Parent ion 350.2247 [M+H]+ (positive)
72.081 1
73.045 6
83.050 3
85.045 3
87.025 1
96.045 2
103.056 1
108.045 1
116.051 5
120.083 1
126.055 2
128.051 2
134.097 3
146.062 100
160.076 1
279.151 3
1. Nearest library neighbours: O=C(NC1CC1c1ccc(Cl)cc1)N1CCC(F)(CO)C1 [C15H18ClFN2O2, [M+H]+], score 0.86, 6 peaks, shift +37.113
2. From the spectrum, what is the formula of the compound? C19H28FN3O2
3. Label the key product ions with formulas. 146.062 C6H9FNO2+, 116.051 C5H7FNO+, 85.045 C5H6F+, 83.050 C5H7O+, 73.045 C4H6F+
4. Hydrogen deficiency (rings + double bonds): 7
5. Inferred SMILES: Cc1ccc(C(CNC(=O)N2CCC(F)(CO)C2)N2CCCC2)cc1
6. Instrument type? Bruker timsTOF Pro 2
7. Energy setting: 40 eV
8. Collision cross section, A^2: 188.7
